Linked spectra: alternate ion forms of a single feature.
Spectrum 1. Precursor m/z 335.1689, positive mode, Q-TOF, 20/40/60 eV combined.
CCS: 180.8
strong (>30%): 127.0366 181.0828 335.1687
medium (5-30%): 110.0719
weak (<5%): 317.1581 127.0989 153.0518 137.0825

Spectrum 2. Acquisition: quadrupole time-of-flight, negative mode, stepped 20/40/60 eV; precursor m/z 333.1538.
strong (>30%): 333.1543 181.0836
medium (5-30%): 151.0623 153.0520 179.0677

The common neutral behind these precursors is 334.1616 from 335.1689 as [M+H]+, 334.1611 from 333.1538 as [M-H]-.
Candidate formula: C17H20F2N4O
Note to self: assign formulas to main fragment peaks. from the [M+H]+ precursor, 317.1581 C17H19F2N4+; 181.0828 C11H11F2+; 127.0989 C5H11N4+; 127.0366 C7H5F2+
Top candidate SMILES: CCc1nc(CNC(=O)C2(c3cc(F)cc(F)c3)CCCC2)n[nH]1
